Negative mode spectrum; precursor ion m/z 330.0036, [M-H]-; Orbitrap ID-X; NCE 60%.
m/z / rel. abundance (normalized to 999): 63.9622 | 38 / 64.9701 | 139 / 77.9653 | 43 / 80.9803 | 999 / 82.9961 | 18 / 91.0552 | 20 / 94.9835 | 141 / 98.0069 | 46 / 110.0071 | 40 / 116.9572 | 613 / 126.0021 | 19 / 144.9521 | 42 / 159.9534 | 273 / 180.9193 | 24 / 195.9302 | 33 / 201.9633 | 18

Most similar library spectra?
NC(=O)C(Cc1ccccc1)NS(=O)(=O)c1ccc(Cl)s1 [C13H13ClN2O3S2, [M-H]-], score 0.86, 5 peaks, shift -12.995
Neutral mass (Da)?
331.0104
MolecularFormula:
C13H14ClNO3S2
What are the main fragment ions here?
159.9534 C4H2NO2S2-, 116.9572 C4H2ClS-, 80.9803 C4HS-, 77.9653 NO2S-, 64.9701 HO2S-
Output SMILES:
O=S(=O)(NCC(O)Cc1ccccc1)c1ccc(Cl)s1
